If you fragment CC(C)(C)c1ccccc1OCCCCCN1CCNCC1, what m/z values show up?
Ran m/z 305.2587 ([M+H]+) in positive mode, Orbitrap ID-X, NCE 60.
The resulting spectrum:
mass = [41.038, 44.049, 56.049, 57.070, 58.065, 69.070, 70.065, 72.080, 84.068, 84.080, 87.091, 91.054, 98.096, 99.091, 107.049, 112.112, 114.127, 121.064, 155.154, 175.086]
i = [10, 30, 22, 21, 31, 30, 24, 7, 6, 8, 18, 20, 11, 100, 9, 49, 33, 19, 22, 11]
ion = ["C3H5+", "C2H6N+", "C3H6N+", "C4H9+", "C3H8N+", "C5H9+", "C4H8N+", "C4H10N+", "C4H8N2+", "C5H10N+", "C4H11N2+", "C7H7+", "C6H12N+", "C5H11N2+", "C7H7O+", "C7H14N+", "C7H16N+", "C8H9O+", "C9H19N2+", ""]
